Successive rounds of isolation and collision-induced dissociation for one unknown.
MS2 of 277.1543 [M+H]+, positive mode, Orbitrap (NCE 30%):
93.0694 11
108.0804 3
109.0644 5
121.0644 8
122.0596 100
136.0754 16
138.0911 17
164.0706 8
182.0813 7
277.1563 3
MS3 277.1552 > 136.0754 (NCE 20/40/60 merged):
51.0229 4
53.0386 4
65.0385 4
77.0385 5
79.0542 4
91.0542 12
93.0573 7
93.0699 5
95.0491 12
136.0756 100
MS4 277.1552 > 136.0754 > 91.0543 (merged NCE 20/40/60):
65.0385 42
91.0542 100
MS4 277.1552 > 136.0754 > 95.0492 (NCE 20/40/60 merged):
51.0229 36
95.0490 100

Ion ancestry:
C15H21N2O3+ -(C7H11NO2)-> C8H10NO+ -(CH3NO)-> C7H7+
C15H21N2O3+ -(C7H11NO2)-> C8H10NO+ -(C2H3N)-> C6H7O+
1. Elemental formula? C15H20N2O3
2. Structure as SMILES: c1(C)[nH]c(C)cc1C(=O)N1CCC2(CC1)CC2C(=O)O
